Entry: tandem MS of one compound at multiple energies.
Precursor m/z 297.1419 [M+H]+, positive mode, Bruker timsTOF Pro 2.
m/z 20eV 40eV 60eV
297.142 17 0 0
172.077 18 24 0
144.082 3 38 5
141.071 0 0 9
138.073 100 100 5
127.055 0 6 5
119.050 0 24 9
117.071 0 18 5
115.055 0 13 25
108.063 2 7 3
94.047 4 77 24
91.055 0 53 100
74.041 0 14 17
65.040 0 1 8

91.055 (C7H7+) becomes the base peak at high energy, while 138.073 (C5H10F2NO+) holds that role at low energy.
Formula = C15H18F2N2O2
Smiles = Cc1ccc(-c2cc(CN(CCO)CC(F)F)on2)cc1
